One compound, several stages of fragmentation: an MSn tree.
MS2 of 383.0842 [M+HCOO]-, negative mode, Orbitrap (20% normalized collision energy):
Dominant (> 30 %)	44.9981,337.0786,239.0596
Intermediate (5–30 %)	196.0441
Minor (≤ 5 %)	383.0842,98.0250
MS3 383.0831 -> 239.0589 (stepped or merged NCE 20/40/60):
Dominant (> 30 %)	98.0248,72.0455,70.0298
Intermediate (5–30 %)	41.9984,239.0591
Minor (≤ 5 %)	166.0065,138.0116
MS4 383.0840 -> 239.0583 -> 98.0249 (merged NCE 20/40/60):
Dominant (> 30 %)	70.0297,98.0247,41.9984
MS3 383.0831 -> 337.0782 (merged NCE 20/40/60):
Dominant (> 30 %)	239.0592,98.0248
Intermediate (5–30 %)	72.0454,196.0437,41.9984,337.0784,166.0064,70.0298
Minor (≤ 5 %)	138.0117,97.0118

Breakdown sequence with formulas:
C17H20ClN2O4S- -(C6H8O2S)-> C11H12ClN2O2- -(C7H8ClN)-> C4H4NO2-
C17H20ClN2O4S- -(CH2O2)-> C16H18ClN2O2S-
Best-fit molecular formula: C16H19ClN2O2S. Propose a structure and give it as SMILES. CC(O)(CNC(=O)NCc1ccc(Cl)cc1)Cc1ccsc1.
